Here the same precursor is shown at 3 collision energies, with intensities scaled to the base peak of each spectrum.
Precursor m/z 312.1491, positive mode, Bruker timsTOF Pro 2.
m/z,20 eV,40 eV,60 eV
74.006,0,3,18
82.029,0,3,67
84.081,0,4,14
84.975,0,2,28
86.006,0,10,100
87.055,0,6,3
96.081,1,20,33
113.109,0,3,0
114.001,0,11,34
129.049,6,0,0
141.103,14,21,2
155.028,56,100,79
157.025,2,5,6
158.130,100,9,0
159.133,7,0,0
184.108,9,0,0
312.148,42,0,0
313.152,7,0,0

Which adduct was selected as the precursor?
[M+H]+
What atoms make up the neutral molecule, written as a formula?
C13H21N5O2S
Structural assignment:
CNc1snc(C)c1C(=O)NC1CCN(CC(N)=O)CC1
